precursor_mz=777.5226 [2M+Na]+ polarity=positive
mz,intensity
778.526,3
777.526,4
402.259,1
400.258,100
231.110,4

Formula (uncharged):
C21H35N3O3
Functional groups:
lactam, urea, piperidine
Annotated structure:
O=C(NC1CCN(C2CCCCC2)C1=O)N1CCC(C2CCOCC2)CC1
Which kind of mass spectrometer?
Bruker timsTOF Pro 2
Collision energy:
20/40/60 eV combined
CCS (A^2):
289.3
